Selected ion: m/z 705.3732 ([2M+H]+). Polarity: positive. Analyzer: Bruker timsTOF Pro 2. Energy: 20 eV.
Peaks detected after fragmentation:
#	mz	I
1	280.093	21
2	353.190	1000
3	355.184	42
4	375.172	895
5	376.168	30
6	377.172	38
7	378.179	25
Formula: C18H28N2O3S
